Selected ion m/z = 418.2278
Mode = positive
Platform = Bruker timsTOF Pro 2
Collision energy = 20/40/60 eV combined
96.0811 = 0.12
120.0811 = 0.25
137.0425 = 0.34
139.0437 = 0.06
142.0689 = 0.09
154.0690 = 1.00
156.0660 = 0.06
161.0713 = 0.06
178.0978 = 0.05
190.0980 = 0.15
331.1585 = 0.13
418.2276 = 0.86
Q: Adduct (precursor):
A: [M+H]+
Q: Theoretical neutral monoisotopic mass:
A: 417.2198
Q: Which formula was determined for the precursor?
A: C21H32N5O2S+
Q: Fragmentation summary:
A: 154.0690 C8H12NS+; 137.0425 C8H9S+; 120.0811 C8H10N+
Q: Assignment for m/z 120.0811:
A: C8H10N+
Q: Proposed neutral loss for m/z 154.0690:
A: C13H20N4O2
Q: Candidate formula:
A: C21H31N5O2S
Q: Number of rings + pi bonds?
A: 9
Q: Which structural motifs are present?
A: amide, secondary amine, morpholine, pyrazole, thiazole
Q: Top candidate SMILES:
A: CC(C)(C)c1ncc(CNCC2CCn3ncc(C(=O)N4CCOCC4)c3C2)s1
